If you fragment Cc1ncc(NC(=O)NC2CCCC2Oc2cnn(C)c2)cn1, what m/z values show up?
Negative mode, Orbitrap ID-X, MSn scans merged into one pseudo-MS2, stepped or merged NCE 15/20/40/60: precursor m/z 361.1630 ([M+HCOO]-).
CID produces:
mz,intensity
44.998,5
81.046,61
97.041,20
108.057,100
187.055,3
217.109,7
315.156,58
